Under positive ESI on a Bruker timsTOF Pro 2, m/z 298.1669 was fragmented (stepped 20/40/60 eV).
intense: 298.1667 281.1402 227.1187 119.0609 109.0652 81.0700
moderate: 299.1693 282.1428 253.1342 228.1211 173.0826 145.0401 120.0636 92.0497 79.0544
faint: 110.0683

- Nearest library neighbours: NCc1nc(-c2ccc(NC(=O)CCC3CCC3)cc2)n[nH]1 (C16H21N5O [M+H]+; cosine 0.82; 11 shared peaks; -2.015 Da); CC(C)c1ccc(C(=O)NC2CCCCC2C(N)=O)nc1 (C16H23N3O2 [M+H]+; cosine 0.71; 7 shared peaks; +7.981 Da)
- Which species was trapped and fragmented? [M+H]+
- Identify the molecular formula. C16H19N5O
- What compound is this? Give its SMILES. C12CCCC1C2C(=O)Nc1ccc(-c2n[nH]c(CN)n2)cc1
